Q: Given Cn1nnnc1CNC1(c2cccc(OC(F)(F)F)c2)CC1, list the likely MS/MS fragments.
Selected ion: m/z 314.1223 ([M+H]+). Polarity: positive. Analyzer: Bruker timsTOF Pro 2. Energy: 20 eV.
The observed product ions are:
109.046:7
175.038:100 [C8H6F3O+]
202.049:4 [C9H7F3NO+]
230.080:30 [C11H11F3NO+]
257.090:12
CCS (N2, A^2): 171.8
